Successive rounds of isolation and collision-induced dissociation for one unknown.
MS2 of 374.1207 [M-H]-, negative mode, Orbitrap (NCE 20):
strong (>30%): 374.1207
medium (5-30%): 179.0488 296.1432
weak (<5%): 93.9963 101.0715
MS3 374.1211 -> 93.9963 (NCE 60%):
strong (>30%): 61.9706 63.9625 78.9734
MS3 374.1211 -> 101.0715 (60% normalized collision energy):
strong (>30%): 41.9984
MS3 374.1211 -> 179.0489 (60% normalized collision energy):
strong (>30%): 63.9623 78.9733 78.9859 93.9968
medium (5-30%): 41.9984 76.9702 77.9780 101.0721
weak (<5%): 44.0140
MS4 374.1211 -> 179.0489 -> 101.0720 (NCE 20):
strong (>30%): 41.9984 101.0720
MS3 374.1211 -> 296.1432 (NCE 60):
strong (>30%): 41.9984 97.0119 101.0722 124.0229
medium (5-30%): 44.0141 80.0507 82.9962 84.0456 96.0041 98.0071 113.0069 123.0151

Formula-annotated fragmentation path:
C15H24N3O4S2- -(C14H20N2O2S)-> CH4NO2S-
C15H24N3O4S2- -(C11H15NO3S2)-> C4H9N2O-
C15H24N3O4S2- -(C10H13NOS)-> C5H11N2O3S- -(CH2O2S)-> C4H9N2O-
C15H24N3O4S2- -(CH2O2S)-> C14H22N3O2S-
Empirical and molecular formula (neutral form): C15H25N3O4S2. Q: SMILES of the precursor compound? CC(C)(NS(C)(=O)=O)C(=O)NCC(c1cccs1)N1CCOCC1.
